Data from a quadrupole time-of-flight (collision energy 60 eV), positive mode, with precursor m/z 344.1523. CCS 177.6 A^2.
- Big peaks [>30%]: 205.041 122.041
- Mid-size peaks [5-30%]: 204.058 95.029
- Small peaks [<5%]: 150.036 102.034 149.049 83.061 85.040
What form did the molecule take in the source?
[M+H]+
What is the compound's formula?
C17H18FN5O2
Notes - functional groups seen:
amide; phenol; benzene ring; imidazole; pyrazole; aryl fluoride
Compound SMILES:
Cc1nccn1CCCNC(=O)c1nn(-c2ccccc2F)cc1O
